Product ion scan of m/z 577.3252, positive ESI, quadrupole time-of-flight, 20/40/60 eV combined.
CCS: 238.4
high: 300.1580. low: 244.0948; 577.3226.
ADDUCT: [2M+Na]+
NEUTRAL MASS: 277.1678
FORMULA: C16H23NO3
FRAGMENTS: 300.1580 C16H23NNaO3+
SMILES: CC(C)(C)OC(C(=O)N1CCC(O)C1)c1ccccc1
